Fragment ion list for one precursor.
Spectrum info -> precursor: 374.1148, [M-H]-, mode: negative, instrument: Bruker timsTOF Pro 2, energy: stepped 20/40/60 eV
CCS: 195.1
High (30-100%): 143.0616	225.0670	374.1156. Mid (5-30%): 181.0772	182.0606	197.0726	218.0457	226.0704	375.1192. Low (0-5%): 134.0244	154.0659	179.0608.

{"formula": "C21H17N3O4", "smiles": "O=C(Nc1cccc2cnccc12)C1CC(=O)N(c2ccc3c(c2)OCO3)C1", "name": "1-(1,3-dioxaindan-5-yl)-N-(isoquinolin-5-yl)-5-oxopyrrolidine-3-carboxamide"}
